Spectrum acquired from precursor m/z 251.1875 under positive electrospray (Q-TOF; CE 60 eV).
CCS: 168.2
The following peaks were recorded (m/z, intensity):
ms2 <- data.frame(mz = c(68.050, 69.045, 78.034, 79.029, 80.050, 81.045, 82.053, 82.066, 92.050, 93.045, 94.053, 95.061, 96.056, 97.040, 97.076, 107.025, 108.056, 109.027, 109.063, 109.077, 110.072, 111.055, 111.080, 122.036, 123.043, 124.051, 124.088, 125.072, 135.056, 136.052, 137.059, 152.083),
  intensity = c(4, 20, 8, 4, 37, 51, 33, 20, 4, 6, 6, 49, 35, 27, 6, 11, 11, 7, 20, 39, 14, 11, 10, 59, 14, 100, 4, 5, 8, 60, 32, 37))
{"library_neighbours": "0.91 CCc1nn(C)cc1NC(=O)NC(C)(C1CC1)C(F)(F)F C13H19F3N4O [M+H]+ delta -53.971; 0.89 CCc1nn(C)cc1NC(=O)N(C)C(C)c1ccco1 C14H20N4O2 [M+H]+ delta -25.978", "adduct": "[M+H]+", "formula": "C13H22N4O", "smiles": "C=CCC(CC)NC(=O)Nc1cn(C)nc1CC"}
